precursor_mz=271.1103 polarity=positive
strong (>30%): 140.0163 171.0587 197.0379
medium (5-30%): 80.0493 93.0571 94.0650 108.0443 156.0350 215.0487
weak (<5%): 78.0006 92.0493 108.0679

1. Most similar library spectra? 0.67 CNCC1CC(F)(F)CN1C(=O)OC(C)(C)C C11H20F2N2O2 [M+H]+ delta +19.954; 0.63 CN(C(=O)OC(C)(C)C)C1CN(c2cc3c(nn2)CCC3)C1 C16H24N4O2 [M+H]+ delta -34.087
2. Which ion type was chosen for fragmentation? [M+H]+
3. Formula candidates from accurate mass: C12H18N2O3S (-2.9 ppm), C13H19O4P (+3.4 ppm), C12H21ClF2S (+3.6 ppm); 13 CHNOPSFCl formulas within 5 ppm
4. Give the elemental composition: C12H18N2O3S
5. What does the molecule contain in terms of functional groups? carbamate; benzene ring
6. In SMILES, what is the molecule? CC(C)(C)OC(=O)Nc1ccc(S(C)(=N)=O)cc1
7. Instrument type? Orbitrap ID-X
8. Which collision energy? NCE 60
